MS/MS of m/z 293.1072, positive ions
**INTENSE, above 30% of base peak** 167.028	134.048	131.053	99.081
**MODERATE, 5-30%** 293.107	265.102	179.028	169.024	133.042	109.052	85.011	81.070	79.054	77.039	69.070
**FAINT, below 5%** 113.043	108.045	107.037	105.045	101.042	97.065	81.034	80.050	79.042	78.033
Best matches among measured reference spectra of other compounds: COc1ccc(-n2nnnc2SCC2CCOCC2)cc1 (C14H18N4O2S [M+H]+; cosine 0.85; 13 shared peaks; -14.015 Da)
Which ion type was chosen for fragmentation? [M+H]+
Give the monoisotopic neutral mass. 292.0994
Possible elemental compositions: C13H16N4O2S (+1.8 ppm), C10H20ClF3N2S (+3.9 ppm), C9H16N4O7 (-6.8 ppm); 38 CHNOPSFCl formulas within 10 ppm
Give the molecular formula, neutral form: C13H16N4O2S
Label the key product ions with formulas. 131.053 C6H11OS+; 99.081 C6H11O+; 81.070 C6H9+
Any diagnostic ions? 77.039 = phenyl
What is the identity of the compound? 4-(5-{[(oxan-4-yl)methyl]sulfanyl}-1H-1,2,3,4-tetrazol-1-yl)phenol
Canonical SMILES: Oc1ccc(-n2nnnc2SCC2CCOCC2)cc1
Which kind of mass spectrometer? Bruker timsTOF Pro 2
Energy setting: stepped 20/40/60 eV
Collision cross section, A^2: 164.3
